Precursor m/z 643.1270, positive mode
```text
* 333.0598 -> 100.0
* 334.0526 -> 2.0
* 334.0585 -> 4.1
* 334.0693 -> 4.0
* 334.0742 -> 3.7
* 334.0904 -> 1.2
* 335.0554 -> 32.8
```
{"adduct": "[2M+Na]+", "formula": "C12H14ClF3N2O2", "instrument": "Bruker timsTOF Pro 2", "collision_energy": "40 eV", "ccs": "242.3"}
